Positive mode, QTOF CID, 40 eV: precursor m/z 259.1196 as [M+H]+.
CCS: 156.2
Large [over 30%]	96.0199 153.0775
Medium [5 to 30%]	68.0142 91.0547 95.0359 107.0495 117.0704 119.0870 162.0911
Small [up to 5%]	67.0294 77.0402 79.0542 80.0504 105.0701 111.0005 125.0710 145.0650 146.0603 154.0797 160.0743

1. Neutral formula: C13H14N4O2
2. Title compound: 3-methyl-4-(1H-1,2,3-triazole-4-carbonyl)-2,3,4,5-tetrahydro-1,4-benzoxazepine
3. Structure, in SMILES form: CC1COc2ccccc2CN1C(=O)c1c[nH]nn1
